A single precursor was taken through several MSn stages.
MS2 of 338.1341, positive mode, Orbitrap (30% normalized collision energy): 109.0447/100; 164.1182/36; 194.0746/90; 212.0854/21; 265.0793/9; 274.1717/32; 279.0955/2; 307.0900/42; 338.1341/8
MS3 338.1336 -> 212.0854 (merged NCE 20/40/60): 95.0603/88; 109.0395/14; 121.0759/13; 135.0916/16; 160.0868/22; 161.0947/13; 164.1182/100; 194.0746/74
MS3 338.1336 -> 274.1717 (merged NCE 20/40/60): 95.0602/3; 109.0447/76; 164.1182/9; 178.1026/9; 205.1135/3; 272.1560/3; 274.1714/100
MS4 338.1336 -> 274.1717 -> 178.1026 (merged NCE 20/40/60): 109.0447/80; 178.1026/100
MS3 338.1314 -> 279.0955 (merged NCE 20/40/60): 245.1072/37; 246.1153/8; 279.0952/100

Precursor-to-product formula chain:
C16H21FN3O2S+ -(C7H7FO)-> C9H14N3OS+
C16H21FN3O2S+ -(C2H5NO)-> C14H16FN2OS+
Adduct: [M+H]+
Formula: C16H20FN3O2S
Smiles: Cn1ccc(C2CCCN(S(=O)(=O)Cc3ccccc3F)C2)n1
